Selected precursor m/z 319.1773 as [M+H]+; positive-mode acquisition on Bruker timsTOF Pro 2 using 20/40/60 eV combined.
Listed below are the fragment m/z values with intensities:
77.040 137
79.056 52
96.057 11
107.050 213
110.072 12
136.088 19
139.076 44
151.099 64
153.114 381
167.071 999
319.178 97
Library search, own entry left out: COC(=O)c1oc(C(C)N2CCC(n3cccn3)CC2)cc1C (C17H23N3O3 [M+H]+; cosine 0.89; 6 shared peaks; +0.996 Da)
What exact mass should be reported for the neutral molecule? 318.1692
Which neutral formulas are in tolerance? C13H23FN4O4 (-1.0 ppm), C8H24ClFN8O2 (+1.7 ppm), C16H22N4O3 (+2.6 ppm); 23 CHNOPSFCl formulas within 10 ppm
Determine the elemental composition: C16H22N4O3
Top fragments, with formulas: 167.071 C9H11O3+; 153.114 C7H13N4+; 107.050 C7H7O+
Report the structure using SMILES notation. COC(=O)c1oc(C(C)N2CCC(c3nnc[nH]3)CC2)cc1C
What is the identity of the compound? methyl 3-methyl-5-{1-[4-(4H-1,2,4-triazol-3-yl)piperidin-1-yl]ethyl}furan-2-carboxylate
